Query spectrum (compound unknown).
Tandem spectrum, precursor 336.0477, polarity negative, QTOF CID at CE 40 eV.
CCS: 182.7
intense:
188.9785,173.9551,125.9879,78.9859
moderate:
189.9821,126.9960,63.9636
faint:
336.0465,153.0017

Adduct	[M-H]-
Neutral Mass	337.0539
Fragments	188.9785 C7H6ClO2S-; 173.9551 C6H3ClO2S-; 78.9859 CH3O2S-; 63.9636 O2S-
Formula	C16H16ClNO3S
Rdbe	9
Smiles	C(C)c1cccc(NC(=O)c2ccc(Cl)c(S(C)(=O)=O)c2)c1
